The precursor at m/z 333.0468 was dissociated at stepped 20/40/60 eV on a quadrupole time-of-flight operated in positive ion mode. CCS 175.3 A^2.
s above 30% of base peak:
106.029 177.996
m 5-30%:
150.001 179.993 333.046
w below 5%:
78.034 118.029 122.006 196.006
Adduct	[M+H]+
Fragments	177.996 C8H4NO2S+; 150.001 C7H4NOS+
Formula	C16H13ClN2O2S
Rdbe	11
Name	N-(3-chloro-4-methylphenyl)-2-(furan-2-yl)-N-methyl-1,3-thiazole-4-carboxamide
Smiles	Cc1ccc(N(C)C(=O)c2csc(-c3ccco3)n2)cc1Cl
